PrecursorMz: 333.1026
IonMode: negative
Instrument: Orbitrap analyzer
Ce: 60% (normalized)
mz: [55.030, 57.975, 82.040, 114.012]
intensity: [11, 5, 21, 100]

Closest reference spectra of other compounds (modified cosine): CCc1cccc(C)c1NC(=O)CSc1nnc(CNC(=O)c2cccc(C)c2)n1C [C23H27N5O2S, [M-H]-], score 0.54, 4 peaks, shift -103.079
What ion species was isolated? [M-H]-
Which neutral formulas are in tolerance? C15H18N4O3S (-0.3 ppm), C14H26Cl2F2S (-0.5 ppm), C10H21F3N4OS2 (-3.0 ppm), C12H19FN4O4S (-3.7 ppm), C14H22O7S (+3.7 ppm); 39 CHNOPSFCl formulas within 5 ppm
Empirical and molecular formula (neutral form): C15H18N4O3S
Groups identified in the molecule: ester, amide, thioether, benzene ring
Identify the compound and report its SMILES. C(Sc1nncn1C)C(=O)Nc1cccc(C(=O)OC(C)C)c1
